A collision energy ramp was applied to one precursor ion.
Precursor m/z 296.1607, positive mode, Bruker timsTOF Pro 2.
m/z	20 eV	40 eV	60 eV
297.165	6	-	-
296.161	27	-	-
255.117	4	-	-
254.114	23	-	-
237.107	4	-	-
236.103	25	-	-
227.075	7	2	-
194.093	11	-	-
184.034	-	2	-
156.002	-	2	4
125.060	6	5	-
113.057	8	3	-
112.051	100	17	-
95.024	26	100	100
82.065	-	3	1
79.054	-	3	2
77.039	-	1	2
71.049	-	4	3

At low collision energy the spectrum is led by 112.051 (C4H6N3O+); at high energy, 95.024 (C4H3N2O+) takes over.
1. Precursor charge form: [M+H]+
2. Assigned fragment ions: 254.114 C11H16N3O4+, 236.103 C11H14N3O3+, 194.093 C9H12N3O2+, 112.051 C4H6N3O+, 95.024 C4H3N2O+
3. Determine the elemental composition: C14H21N3O4
4. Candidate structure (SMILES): CC(C)n1nccc1C(=O)NC1(CC(=O)O)CCOCC1
5. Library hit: 2-{4-[1-(propan-2-yl)-1H-pyrazole-5-amido]oxan-4-yl}acetic acid
